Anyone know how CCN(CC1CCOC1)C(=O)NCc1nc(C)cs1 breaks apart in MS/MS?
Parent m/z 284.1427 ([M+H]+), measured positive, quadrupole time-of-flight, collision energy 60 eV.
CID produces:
S [above 30% of base peak]:
112.022
M [5-30%]:
70.995 72.003 83.050 85.011
CCS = 163.5
